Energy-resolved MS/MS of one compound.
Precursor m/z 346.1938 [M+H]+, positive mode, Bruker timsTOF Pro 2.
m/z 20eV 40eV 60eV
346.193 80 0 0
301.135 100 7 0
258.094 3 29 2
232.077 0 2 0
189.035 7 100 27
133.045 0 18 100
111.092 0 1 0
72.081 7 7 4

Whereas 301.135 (C17H18FN2O2+) is the most intense fragment under gentle conditions, 133.045 (C9H6F+) prevails under harsh ones.
{"fragments": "301.135 C17H18FN2O2+, 258.094 C15H13FNO2+, 189.035 C11H6FO2+, 133.045 C9H6F+", "formula": "C19H24FN3O2", "name": "(2-{4-[5-(4-fluorophenyl)furan-2-carbonyl]piperazin-1-yl}ethyl)dimethylamine", "smiles": "CN(C)CCN1CCN(C(=O)c2ccc(-c3ccc(F)cc3)o2)CC1"}
